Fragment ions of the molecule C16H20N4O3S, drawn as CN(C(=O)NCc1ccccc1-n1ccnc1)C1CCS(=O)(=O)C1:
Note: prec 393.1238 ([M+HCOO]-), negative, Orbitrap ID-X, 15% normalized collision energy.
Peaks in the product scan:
{44.998|0.06, 67.030|0.32 C3H3N2-, 229.109|1.00, 347.118|0.09 C16H19N4O3S-}
